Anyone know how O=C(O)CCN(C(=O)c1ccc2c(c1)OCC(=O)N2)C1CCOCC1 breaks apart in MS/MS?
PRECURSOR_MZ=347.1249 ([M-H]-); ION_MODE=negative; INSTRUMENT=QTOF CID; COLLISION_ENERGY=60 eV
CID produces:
High, >30% | 106.0298
Mid, 5-30% | 120.0455 148.0401
